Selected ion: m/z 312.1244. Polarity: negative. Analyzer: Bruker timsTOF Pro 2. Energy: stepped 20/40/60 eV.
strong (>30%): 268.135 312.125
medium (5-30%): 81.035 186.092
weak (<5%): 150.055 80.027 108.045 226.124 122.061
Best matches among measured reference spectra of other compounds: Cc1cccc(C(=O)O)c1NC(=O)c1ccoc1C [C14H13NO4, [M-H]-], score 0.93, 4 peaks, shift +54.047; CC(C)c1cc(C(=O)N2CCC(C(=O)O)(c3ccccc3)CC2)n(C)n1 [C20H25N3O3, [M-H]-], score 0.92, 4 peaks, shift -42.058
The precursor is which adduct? [M-H]-
Which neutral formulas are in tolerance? C18H19NO4 (+0.9 ppm), C11H25ClN3O3P (-1.7 ppm), C12H21F2NO6 (-6.4 ppm); 37 CHNOPSFCl formulas within 10 ppm
Neutral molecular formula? C18H19NO4
For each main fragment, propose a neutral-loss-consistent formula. 268.135 C17H18NO2-, 186.092 C12H12NO-, 150.055 C8H8NO2-, 81.035 C5H5O-
Report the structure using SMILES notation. Cc1ccc(C(=O)N2CCC(c3ccccc3C(=O)O)CC2)o1
Compound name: 2-[1-(5-methylfuran-2-carbonyl)piperidin-4-yl]benzoic acid
